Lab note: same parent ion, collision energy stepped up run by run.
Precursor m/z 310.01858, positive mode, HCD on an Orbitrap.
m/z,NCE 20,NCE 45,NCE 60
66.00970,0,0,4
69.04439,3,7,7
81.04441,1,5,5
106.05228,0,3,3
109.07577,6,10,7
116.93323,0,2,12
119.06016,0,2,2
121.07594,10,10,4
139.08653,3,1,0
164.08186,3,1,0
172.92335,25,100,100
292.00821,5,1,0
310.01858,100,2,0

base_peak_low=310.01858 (C12H13BrN3O2+); base_peak_high=172.92335 (C5H2BrO2+)
Which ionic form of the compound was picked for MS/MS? [M+H]+. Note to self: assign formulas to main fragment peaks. 172.92335 C5H2BrO2+; 116.93323 C3H2Br+; 109.07577 C6H9N2+. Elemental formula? C12H12BrN3O2. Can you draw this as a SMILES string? O=C(c1ccc(Br)o1)N1CC(Cn2ccnc2)C1. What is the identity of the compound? 1-{[1-(5-bromofuran-2-carbonyl)azetidin-3-yl]methyl}-1H-imidazole.
